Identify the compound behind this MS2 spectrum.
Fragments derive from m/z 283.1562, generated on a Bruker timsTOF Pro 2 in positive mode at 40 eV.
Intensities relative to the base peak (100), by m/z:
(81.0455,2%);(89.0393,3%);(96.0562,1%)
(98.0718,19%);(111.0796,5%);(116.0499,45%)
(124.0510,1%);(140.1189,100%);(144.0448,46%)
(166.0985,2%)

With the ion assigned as [M+H]+, the free molecule has mass 283.1562 - 1.0073 = 282.1489.
Accurate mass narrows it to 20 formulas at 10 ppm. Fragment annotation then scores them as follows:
C13H19FN4O2 -1.0 ppm, 79%
C14H23N2O2P -2.8 ppm, 79%
C16H18N4O +3.1 ppm, 100%
C9H15FN10 +8.5 ppm, 99%
The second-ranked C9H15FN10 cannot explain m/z 166.0985, whereas C16H18N4O assigns it as C8H12N3O+.
C16H18N4O (+3.1 ppm, RDBE 10) gives the best fit to the product ions.
Identify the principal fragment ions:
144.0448 C9H6NO+, loss of C7H13N3
140.1189 C7H14N3+, loss of C9H5NO
116.0499 C8H6N+, loss of C8H13N3O
98.0718 C4H8N3+, loss of C12H11NO
Which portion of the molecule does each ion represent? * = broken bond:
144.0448 *C(=O)c1cccc2cc[nH]c12
140.1189 *Nc1cc(CCC)nn1C
116.0499 *c1cccc2cc[nH]c12
98.0718 *Nc1cc(*)nn1C
Correct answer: CCCc1cc(NC(=O)c2cccc3cc[nH]c23)n(C)n1 with formula C16H18N4O
